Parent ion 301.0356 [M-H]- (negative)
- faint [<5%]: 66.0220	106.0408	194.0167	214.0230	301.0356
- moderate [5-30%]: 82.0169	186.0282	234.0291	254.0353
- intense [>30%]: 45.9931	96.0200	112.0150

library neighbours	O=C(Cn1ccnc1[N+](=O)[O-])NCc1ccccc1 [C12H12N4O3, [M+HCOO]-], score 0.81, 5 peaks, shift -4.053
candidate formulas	C11H15ClN4S2 (+0.7 ppm), C13H12F2O4S (+1.5 ppm), C9H11FN6OS2 (+3.0 ppm), C8H7F5N4O3 (-3.2 ppm); 34 CHNOPSFCl formulas within 5 ppm
formula	C8H7F5N4O3
class	Organic nitro compounds
smiles	O=C(Cn1ccnc1[N+](=O)[O-])NCC(F)(F)C(F)(F)F
name	EF-5
instrument	Orbitrap ID-X
collision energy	merged NCE 15/20/60
